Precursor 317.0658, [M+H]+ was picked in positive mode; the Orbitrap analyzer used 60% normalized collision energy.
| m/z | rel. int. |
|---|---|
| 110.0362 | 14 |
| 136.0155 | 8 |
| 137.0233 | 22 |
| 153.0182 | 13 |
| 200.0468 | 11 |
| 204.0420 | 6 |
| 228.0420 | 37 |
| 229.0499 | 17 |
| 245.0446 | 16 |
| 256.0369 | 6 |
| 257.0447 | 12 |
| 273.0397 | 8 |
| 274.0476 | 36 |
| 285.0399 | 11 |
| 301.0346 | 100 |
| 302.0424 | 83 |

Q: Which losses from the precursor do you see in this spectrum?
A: CH3 (a methyl radical) to 302.0424
Q: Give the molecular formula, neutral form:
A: C16H12O7
Q: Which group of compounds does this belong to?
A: Phenylpropanoids and polyketides > Flavonoids
Q: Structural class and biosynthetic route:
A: Shikimates and Phenylpropanoids / Flavonoids / Flavonols
Q: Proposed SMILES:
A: COc1cc(O)cc2oc(-c3ccc(O)c(O)c3)c(O)c(=O)c12
Q: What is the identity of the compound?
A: Azaleatin
Q: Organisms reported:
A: Rhododendron luteum, Rhododendron dauricum, Carya illinoinensis and others
